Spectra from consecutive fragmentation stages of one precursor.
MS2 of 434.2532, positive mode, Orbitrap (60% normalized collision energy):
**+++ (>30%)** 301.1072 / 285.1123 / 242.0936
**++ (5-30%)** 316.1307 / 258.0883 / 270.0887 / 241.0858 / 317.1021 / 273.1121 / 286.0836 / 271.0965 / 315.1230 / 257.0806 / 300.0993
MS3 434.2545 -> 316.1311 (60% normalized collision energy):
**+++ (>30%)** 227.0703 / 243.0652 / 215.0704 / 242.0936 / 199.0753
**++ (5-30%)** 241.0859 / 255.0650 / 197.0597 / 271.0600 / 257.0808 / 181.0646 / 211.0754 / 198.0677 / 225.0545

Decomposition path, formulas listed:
C24H36NO6+ -(C6H16NO)-> C18H20O5+
ADDUCT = [M+NH4]+
FORMULA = C24H32O6
CLASS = Hydrolyzable tannins
NP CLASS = Shikimates and Phenylpropanoids > Lignans > Dibenzocyclooctadienes lignans
SMILES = COc1cc2c(c(OC)c1OC)-c1c(cc(OC)c(OC)c1OC)CC(C)C(C)C2
NAME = schisandrin A
MAIN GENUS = Schisandra
